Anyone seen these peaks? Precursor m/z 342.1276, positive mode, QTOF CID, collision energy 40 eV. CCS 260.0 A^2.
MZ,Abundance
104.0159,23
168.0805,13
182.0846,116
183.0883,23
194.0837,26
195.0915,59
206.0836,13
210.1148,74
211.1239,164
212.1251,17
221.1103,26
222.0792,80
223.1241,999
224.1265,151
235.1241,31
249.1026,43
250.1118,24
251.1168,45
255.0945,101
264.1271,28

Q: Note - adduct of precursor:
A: [M+H]+
Q: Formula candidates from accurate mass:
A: C18H19N3O2S (+1.5 ppm), C17H24ClNO2S (-3.8 ppm), C11H22ClFN5O2P (+5.7 ppm), C11H19F3N5O2P (-7.4 ppm); 65 CHNOPSFCl formulas within 10 ppm
Q: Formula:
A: C18H19N3O2S
Q: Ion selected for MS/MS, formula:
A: C18H20N3O2S+
Q: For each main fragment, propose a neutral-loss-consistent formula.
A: 255.0945 C15H15N2S+; 251.1168 C16H15N2O+; 223.1241 C15H15N2+; 222.0792 C14H10N2O+; 211.1239 C14H15N2+; 210.1148 C14H14N2+; 195.0915 C13H11N2+; 182.0846 C12H10N2+
Q: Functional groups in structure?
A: amide; thioether; benzene ring; indole
Q: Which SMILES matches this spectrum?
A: CCn1c2ccccc2c2cc(NC(=O)CSCC(N)=O)ccc21
Q: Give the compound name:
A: 2-({[(9-ethyl-9H-carbazol-3-yl)carbamoyl]methyl}sulfanyl)acetamide
